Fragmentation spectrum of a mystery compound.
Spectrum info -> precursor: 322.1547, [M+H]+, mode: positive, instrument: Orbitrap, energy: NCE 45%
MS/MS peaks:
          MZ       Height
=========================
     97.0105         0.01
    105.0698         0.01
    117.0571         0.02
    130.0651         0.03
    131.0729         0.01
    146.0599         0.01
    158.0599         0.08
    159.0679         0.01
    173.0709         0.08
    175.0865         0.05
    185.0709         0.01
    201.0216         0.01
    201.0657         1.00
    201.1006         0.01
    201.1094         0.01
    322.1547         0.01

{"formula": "C19H19N3O2", "smiles": "O=C(NCCc1ccccc1)NCc1ccc(-c2ccco2)nc1"}
